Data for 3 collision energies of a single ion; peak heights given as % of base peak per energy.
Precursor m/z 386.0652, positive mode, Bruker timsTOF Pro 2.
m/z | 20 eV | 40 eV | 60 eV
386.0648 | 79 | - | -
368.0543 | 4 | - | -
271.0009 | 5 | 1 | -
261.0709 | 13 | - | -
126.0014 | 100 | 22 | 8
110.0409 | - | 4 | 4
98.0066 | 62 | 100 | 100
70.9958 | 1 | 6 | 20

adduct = [M+H]+
formula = C15H16FN3O4S2
name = N-[2-fluoro-5-(morpholine-4-sulfonyl)phenyl]-2-(1,3-thiazol-4-yl)acetamide
smiles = O=C(Cc1cscn1)Nc1cc(S(=O)(=O)N2CCOCC2)ccc1F
